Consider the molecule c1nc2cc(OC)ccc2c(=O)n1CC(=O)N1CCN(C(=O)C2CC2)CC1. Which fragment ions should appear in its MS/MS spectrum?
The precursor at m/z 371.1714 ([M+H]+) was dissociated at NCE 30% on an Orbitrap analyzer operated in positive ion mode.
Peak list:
m/z=189.0657 int=53, m/z=207.0763 int=8, m/z=217.0606 int=100
